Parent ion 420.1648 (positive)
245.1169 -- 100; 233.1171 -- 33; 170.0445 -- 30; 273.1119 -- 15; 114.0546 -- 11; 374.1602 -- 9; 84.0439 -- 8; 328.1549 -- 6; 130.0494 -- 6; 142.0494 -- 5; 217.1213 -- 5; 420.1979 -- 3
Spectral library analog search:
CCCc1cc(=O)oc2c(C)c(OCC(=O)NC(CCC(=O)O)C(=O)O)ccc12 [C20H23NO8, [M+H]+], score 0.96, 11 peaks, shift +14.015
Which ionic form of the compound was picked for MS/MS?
[M+H]+
Molecular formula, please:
C21H25NO8
Give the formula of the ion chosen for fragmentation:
C21H26NO8+
Major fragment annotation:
245.1169 C15H17O3+, 233.1171 C14H17O3+, 170.0445 C7H8NO4+
State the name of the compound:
EiM07-16978
Translate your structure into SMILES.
CCCCc1cc(=O)oc2c(C)c(OCC(=O)NC(CCC(=O)O)C(=O)O)ccc12
Instrument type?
Orbitrap ID-X
Which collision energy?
NCE 30
